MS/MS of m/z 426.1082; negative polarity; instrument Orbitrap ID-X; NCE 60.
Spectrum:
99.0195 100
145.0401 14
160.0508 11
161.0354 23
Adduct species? [M-H]-
Possible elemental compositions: C13H21F3N7O2PS (-2.9 ppm), C24H17N3O5 (-3.1 ppm), C27H19ClFNO (+3.6 ppm), C16H24ClF6NOS (-3.9 ppm); 121 CHNOPSFCl formulas within 5 ppm
Determine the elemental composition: C24H17N3O5
Loss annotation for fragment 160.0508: C16H10O4
Candidate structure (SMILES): c1cccc2ccc3occ(CC(=O)OCC(=O)Nc4nnc(-c5ccccc5)o4)c3c12
Identify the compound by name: LtaS-IN-1
